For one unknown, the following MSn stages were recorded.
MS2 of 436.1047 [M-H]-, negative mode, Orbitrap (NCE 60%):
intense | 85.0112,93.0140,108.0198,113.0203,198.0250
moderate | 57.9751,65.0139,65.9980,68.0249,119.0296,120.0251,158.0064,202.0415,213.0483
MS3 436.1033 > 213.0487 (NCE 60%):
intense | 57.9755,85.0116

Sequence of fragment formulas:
C22H16F2N5OS- -(C10H7F2N3O)-> C12H9N2S-
So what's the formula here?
C22H17F2N5OS
Tentative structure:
CC(c1nc(-c2ccc(C#N)cc2)cs1)C(O)(Cn1cncn1)c1cc(F)ccc1F
Can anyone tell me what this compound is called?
Isavuconazole
